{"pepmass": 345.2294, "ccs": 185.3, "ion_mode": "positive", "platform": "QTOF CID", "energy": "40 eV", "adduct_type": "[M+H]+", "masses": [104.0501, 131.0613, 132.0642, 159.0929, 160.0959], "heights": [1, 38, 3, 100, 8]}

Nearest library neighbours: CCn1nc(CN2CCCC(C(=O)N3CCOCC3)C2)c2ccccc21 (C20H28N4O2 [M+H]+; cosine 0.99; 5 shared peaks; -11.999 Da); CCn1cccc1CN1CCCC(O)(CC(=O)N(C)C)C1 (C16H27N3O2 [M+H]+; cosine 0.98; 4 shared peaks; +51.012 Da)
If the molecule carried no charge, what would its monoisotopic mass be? 344.2212
Possible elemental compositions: C19H28N4O2 (+2.6 ppm), C14H28F4N4O (+6.4 ppm), C24H28N2 (-9.1 ppm), C17H27F3N4 (+9.7 ppm); 22 CHNOPSFCl formulas within 10 ppm
Provide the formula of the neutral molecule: C19H28N4O2
Structure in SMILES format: CCn1nc(CN2CCCC(O)(CC(=O)N(C)C)C2)c2ccccc21
